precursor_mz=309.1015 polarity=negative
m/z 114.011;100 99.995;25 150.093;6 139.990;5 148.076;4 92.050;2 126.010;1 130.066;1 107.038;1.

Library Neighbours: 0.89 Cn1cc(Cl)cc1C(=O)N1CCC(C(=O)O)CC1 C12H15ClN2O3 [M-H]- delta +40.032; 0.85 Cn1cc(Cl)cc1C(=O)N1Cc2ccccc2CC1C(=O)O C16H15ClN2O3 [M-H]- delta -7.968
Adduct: [M-H]-
Candidate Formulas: C15H19ClN2O3 (+1.1 ppm), C11H12F2N8O (-4.6 ppm), C10H19FN4O4S (-7.5 ppm), C12H19FO8 (+7.7 ppm); 46 CHNOPSFCl formulas within 10 ppm
Formula: C15H19ClN2O3
Fragments: 150.093 C9H12NO-, 148.076 C9H10NO-, 139.990 C6H3ClNO-, 114.011 C5H5ClN-, 99.995 C4H3ClN-
Smiles: Cn1cc(Cl)cc1C(=O)N1C(C(=O)O)CC2CCCCC21
Instrument: Bruker timsTOF Pro 2
Collision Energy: 60 eV
Ccs: 172.8
